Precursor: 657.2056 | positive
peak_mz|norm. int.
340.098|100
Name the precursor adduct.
[2M+Na]+
Monoisotopic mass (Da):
317.1086
Give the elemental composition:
C17H19NO3S
Which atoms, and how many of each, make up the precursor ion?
C34H38N2NaO6S2+
Instrument:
Bruker timsTOF Pro 2
CE:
40 eV
CCS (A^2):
251.2
